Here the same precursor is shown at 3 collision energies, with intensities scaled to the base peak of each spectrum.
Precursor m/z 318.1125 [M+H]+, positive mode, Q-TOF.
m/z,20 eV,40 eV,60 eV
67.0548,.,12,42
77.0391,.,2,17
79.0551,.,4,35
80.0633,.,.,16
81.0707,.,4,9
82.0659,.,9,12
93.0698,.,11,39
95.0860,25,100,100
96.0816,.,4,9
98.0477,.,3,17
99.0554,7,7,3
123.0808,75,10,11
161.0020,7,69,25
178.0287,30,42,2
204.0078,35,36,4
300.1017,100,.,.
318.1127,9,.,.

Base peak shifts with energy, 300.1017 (C12H18N3O4S+) first, then 95.0860 (C7H11+) at the top of the ramp.
- Base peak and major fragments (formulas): 300.1017 C12H18N3O4S+, 204.0078 C5H6N3O4S+, 161.0020 C4H5N2O3S+, 123.0808 C8H11O+, 98.0477 C4H6N2O+, 95.0860 C7H11+, 93.0698 C7H9+, 82.0659 C5H8N+
- Give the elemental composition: C12H19N3O5S
- Suggested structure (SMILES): Cc1onc(N)c1S(=O)(=O)NC1CCCCCC1C(=O)O
